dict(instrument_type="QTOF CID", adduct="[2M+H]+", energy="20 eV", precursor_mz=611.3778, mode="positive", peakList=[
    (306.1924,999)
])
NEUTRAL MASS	305.1852
FORMULA	C15H23N5O2
FRAGMENTS	306.1924 C15H24N5O2+
